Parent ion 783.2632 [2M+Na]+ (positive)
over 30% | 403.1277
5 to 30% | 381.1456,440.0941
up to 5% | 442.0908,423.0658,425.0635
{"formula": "C21H20N2O5", "precursor_ion": "C42H40N4NaO10+", "instrument": "Bruker timsTOF Pro 2", "collision_energy": "40 eV", "ccs": "262.8"}
